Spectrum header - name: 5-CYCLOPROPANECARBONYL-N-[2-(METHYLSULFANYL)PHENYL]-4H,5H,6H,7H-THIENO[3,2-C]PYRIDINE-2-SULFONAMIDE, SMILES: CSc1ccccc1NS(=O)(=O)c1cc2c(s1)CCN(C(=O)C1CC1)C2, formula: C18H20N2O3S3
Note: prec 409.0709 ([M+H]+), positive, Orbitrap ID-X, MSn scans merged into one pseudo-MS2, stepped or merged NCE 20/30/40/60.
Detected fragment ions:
s [30-100%]	80.0493 124.0213 139.0449
m [5-30%]	53.0385 106.0648 208.0791
w [0-5%]	69.0332 93.0571 97.0105 206.0639
